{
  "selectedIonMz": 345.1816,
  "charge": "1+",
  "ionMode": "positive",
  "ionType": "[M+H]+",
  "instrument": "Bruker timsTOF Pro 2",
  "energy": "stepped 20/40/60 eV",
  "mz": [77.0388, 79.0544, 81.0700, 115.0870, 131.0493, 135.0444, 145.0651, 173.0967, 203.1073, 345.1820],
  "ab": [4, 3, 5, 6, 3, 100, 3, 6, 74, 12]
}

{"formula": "C19H24N2O4", "groups": "amide; lactam; benzene ring", "smiles": "O=C1NCCCC1NC(=O)C1(c2ccc3c(c2)OCO3)CCCCC1"}
